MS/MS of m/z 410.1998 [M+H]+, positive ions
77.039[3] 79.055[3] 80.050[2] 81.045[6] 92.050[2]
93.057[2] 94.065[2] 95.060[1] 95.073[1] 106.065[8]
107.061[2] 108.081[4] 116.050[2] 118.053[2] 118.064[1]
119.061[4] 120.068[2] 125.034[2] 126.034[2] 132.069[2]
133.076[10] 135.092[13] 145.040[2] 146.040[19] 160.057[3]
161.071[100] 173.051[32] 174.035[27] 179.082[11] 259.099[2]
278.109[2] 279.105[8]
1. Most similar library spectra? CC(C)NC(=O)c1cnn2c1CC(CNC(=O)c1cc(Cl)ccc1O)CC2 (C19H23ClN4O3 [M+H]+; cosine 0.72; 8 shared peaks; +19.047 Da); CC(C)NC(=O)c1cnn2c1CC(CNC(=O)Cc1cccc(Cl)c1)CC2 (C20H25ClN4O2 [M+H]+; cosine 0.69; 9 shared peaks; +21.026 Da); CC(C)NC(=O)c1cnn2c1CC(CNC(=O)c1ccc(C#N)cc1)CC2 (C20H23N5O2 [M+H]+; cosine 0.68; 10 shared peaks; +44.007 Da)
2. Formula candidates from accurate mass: C11H29F2N7O5S (+1.5 ppm), C22H24FN5O2 (+2.7 ppm), C13H30ClF2N5O5 (+5.3 ppm); 90 CHNOPSFCl formulas within 10 ppm
3. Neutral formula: C22H24FN5O2
4. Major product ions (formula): 174.035 C10H5FNO+; 173.051 C10H6FN2+; 161.071 C9H9N2O+
5. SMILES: C(NC(=O)c1cc(F)cc2cccnc12)C1CCn2ncc(C(=O)NC(C)C)c2C1
6. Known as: 6-fluoro-N-({3-[(propan-2-yl)carbamoyl]-4H,5H,6H,7H-pyrazolo[1,5-a]pyridin-5-yl}methyl)quinoline-8-carboxamide
7. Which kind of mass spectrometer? Bruker timsTOF Pro 2
8. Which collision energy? 60 eV
9. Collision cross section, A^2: 195.6
